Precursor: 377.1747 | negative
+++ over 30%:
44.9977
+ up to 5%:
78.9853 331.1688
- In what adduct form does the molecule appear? [M+HCOO]-
- Elemental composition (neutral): C15H28N2O4S
- Which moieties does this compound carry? sulfone, urea
- Report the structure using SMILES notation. C1CC(S(C)(=O)=O)CCCN1C(=O)NCCC1CCOCC1
- Instrument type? Orbitrap ID-X
- CE: 20% (normalized)
